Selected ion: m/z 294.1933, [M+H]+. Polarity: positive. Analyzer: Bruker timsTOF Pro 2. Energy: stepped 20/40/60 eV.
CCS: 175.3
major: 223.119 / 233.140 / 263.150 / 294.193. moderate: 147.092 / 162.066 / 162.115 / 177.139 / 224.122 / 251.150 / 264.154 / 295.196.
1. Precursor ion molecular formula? C14H24N5O2+
2. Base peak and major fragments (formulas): 263.150 C13H19N4O2+; 251.150 C12H19N4O2+; 233.140 C12H17N4O+; 223.119 C10H15N4O2+; 162.115 C10H14N2+; 162.066 C8H8N3O+
3. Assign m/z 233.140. C12H17N4O+
4. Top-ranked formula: C14H23N5O2
5. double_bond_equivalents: 6
6. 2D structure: CC1CN(c2ccc(C(=O)NCCO)nn2)CC(C)N1C
